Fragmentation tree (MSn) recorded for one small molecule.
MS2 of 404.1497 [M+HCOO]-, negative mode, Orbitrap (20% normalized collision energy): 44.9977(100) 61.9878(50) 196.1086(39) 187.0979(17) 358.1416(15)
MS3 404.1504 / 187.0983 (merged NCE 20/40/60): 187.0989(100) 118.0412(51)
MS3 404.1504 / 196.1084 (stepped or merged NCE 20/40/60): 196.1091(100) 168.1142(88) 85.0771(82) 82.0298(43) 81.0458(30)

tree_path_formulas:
C16H26N3O7S-, minus C7H12O5S gives C9H14N3O2-
Formula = C15H25N3O5S
Smiles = O=C(NC1CC1)C(=O)N1CCN(S(=O)(=O)CC2CCCCO2)CC1
Name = N-cyclopropyl-2-{4-[(oxan-2-yl)methanesulfonyl]piperazin-1-yl}-2-oxoacetamide
